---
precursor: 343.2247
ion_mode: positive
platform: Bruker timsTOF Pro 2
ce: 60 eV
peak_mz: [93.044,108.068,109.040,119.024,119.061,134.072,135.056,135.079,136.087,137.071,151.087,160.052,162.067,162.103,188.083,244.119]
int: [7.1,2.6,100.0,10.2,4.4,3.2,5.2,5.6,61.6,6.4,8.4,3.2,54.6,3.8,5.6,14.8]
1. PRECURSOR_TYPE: [M+H]+
2. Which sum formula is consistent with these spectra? C18H26N6O
3. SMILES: Cc1nn(C(C)C)cc1C(=O)Nc1ccc(N2CCN(C)CC2)nc1
